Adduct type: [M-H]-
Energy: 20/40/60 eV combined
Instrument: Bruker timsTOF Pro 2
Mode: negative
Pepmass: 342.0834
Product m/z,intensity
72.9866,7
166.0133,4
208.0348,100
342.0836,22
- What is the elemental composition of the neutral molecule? C16H14FN5OS
- Formula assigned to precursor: C16H13FN5OS-
- Can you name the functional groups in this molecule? urea, benzene ring, pyridine, aryl fluoride
- Structure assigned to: 3-{5-[(4-fluorophenyl)methyl]-1,3,4-thiadiazol-2-yl}-1-[(pyridin-2-yl)methyl]urea
- Structure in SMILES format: O=C(NCc1ccccn1)Nc1nnc(Cc2ccc(F)cc2)s1
